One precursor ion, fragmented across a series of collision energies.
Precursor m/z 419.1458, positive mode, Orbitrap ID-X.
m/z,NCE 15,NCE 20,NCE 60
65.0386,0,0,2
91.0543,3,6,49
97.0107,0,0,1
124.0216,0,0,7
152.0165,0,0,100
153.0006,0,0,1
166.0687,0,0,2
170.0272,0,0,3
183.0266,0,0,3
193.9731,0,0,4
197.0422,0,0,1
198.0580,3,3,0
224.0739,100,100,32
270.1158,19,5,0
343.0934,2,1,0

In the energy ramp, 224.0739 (C11H14NO2S+) starts as the base peak and 152.0165 (C7H6NOS+) ends as it.
adduct	[M+H]+
fragments	270.1158 C13H20NO3S+; 224.0739 C11H14NO2S+; 152.0165 C7H6NOS+; 91.0543 C7H7+
formula	C21H26N2O3S2
smiles	CCOC(=O)c1c(NC(=S)NCc2ccccc2)sc2c1CC(C)(CC)OC2
